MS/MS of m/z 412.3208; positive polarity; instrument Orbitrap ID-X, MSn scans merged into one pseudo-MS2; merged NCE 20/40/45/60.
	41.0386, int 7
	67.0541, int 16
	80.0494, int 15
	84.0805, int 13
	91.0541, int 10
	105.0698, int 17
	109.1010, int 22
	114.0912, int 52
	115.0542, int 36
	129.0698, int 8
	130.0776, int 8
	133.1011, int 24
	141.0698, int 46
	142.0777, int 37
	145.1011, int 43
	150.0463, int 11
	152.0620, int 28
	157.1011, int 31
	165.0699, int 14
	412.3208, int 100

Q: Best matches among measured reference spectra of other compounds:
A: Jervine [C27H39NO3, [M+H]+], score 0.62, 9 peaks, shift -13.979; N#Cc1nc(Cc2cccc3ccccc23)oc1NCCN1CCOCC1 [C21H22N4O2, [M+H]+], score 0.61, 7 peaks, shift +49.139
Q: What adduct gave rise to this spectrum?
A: [M+H]+
Q: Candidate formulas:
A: C27H41NO2 (-0.5 ppm), C18H43FN5O2P (-0.8 ppm), C20H41N7S (-2.2 ppm), C22H41F4NO (+2.7 ppm), C24H42FNO3 (-3.3 ppm); 11 CHNOPSFCl formulas within 5 ppm
Q: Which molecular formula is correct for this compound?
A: C27H41NO2
Q: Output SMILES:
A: CC1=C2CC3C(CC=C4CC(O)CCC43C)C2CCC12OC1CC(C)CNC1C2C
Q: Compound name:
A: Cyclopamine
Q: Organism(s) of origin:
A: Veratrum dahuricum, Veratrum californicum and others
